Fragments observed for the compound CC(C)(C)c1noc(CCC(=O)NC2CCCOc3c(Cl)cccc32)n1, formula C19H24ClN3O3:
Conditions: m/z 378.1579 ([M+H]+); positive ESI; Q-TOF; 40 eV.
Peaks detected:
181.042/100
146.074/92
145.066/32
125.016/21
117.071/11
141.011/7
153.047/7
131.050/5
Collision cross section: 196.7
